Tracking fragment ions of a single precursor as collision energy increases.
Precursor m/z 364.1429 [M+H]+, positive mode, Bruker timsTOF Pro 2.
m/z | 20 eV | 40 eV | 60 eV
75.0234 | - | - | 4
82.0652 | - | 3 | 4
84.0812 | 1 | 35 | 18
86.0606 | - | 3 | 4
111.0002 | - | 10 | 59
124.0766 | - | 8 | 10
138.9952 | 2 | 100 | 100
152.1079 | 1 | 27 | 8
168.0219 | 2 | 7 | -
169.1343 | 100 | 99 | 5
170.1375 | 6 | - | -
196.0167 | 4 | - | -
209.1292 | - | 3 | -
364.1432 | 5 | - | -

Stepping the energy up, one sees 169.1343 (C9H17N2O+) lose its lead to 138.9952 (C7H4ClO+).
MS2 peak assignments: 169.1343 C9H17N2O+; 152.1079 C9H14NO+; 138.9952 C7H4ClO+; 124.0766 C7H10NO+; 111.0002 C6H4Cl+; 84.0812 C5H10N+. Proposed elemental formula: C18H22ClN3O3. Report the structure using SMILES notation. C(=O)(CNC(=O)c1cccc(Cl)c1)N1CCC(N2CCCC2=O)CC1. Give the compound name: 3-chloro-N-{2-oxo-2-[4-(2-oxopyrrolidin-1-yl)piperidin-1-yl]ethyl}benzamide.
